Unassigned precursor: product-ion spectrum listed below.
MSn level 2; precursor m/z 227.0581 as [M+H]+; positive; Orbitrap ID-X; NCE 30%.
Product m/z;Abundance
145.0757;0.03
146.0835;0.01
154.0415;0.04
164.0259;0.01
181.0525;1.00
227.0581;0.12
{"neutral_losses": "CH2O2 (formic acid (or H2O + CO)) to 181.0525", "formula": "C10H11ClN2O2", "smiles": "c1(Cl)ccc(C(=O)O)nc1N1CCCC1", "name": "5-Chloro-6-pyrrolidin-1-ylpyridine-2-carboxylic acid"}
